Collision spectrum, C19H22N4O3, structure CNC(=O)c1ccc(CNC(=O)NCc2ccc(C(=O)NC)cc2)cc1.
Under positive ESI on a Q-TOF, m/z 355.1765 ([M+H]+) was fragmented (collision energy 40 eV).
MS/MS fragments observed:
strong (>30%): 105.0575 120.0813 134.0599 148.0637 148.0761 160.0398 173.0712 295.1081 324.1343
medium (5-30%): 89.0390 106.0649 119.0490 132.0444 149.0736 165.1028 176.0580
